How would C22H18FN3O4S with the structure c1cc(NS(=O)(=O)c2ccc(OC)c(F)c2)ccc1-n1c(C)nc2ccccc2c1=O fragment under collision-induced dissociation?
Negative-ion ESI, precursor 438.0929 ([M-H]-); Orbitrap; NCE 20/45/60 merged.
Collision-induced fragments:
438.0929: 96 C22H17FN3O4S-
359.1067: 75
358.0991: 8
319.0877: 3
250.0977: 3 C15H12N3O-
234.0665: 2 C14H8N3O-
199.0430: 100
172.0326: 3
159.0557: 74 C9H7N2O-
126.0116: 5
